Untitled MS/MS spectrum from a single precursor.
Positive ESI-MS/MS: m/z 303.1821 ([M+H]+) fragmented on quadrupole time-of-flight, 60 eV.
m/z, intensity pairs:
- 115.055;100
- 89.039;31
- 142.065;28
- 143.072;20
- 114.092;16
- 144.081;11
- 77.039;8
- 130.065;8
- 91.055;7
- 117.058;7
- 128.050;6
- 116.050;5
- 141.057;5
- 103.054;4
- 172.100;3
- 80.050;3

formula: C16H22N4O2
smiles: C1COCC(C)N1Cc1cn(-c2cccc(COC)c2)nn1
